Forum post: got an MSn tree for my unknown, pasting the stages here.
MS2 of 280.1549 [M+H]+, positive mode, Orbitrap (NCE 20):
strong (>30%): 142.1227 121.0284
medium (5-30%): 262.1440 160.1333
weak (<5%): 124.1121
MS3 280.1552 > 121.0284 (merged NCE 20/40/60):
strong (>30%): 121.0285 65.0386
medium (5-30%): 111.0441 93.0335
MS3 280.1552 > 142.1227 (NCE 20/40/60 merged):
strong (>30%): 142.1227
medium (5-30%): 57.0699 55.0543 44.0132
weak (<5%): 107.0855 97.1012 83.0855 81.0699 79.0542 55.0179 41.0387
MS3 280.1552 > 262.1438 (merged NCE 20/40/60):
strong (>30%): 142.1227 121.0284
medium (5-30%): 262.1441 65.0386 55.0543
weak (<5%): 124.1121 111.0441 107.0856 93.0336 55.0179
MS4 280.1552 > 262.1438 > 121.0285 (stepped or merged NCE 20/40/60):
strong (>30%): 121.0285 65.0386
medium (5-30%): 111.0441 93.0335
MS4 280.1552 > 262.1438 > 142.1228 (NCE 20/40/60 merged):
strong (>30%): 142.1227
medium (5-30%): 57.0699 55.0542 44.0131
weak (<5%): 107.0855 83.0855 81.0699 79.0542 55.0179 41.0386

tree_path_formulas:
C15H22NO4+ -(C8H17NO2)-> C7H5O2+
C15H22NO4+ -(C7H6O3)-> C8H16NO+
C15H22NO4+ -(H2O)-> C15H20NO3+ -(C8H15NO)-> C7H5O2+
C15H22NO4+ -(H2O)-> C15H20NO3+ -(C7H4O2)-> C8H16NO+
- What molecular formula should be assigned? C15H21NO4
- Into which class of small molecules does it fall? Benzene and substituted derivatives / Benzoic acids and derivatives
- Structure, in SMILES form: O=C(O)CCCCCCCNC(=O)c1ccccc1O
- What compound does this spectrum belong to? Salcaprozic acid
